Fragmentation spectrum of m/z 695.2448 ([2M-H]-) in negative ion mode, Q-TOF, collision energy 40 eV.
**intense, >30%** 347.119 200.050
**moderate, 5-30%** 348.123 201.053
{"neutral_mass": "348.1256", "formula": "C16H20N4O3S", "groups": "ester, methoxy, urea, benzene ring", "smiles": "COC(=O)CCCc1nnc(NC(=O)NC(C)c2ccccc2)s1", "name": "methyl 4-(5-{[(1-phenylethyl)carbamoyl]amino}-1,3,4-thiadiazol-2-yl)butanoate"}
